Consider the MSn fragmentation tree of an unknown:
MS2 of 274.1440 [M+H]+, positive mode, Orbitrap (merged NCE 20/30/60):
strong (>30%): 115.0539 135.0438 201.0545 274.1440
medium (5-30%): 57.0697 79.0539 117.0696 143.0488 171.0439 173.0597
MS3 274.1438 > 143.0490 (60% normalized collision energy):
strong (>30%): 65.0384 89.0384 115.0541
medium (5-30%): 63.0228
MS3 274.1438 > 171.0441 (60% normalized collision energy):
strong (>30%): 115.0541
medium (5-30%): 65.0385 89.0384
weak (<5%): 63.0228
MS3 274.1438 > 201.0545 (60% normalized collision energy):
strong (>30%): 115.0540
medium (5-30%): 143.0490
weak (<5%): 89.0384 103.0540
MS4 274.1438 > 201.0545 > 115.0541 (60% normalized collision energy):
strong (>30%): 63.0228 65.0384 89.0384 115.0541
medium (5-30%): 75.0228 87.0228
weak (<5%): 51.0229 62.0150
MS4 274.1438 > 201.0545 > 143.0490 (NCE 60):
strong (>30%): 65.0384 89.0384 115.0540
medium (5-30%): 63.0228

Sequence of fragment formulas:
C16H20NO3+ -(C6H13NO2)-> C10H7O+
C16H20NO3+ -(C5H13NO)-> C11H7O2+
C16H20NO3+ -(C4H11N)-> C12H9O3+ -(C3H2O3)-> C9H7+
C16H20NO3+ -(C4H11N)-> C12H9O3+ -(C2H2O2)-> C10H7O+
FORMULA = C16H19NO3
NP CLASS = Shikimates and Phenylpropanoids > Phenylpropanoids (C6-C3)
NAME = Piperlonguminine
SMILES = CC(C)CNC(=O)C=CC=Cc1ccc2c(c1)OCO2
REPORTED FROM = Piper longum, Piper retrofractum, Zanthoxylum lemairei, Piper scutifolium and others
